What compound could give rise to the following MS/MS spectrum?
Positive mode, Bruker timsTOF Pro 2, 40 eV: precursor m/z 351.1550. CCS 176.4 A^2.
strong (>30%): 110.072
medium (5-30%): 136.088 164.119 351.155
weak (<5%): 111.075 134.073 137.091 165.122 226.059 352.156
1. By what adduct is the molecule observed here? [M+H]+
2. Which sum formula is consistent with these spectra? C16H17F3N6
3. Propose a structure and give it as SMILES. Cn1ccnc1N1CCC(Nc2nc(C(F)(F)F)ccc2C#N)CC1
